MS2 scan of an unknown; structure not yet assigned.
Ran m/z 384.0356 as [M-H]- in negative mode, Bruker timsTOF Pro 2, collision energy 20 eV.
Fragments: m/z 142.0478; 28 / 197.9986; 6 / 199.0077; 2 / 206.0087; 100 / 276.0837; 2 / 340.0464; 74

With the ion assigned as [M-H]-, the free molecule has mass 384.0356 + 1.0073 = 385.0429.
Of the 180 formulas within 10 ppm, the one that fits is C16H13F2NO6S (-0.7 ppm, RDBE 10).
Consistent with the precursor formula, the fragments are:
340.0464 C15H12F2NO4S-, loss of carbon dioxide (CO2)
142.0478 C7H6F2N-, loss of C9H6O6S
Which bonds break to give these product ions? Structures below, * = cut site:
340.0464 *c1cc(S(=O)(=O)N(C)c2ccc(F)c(F)c2)cc2c1OCCO2
142.0478 *N(C)c1ccc(F)c(F)c1
In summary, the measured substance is CN(c1ccc(F)c(F)c1)S(=O)(=O)c1cc2c(c(C(=O)O)c1)OCCO2, of composition C16H13F2NO6S.
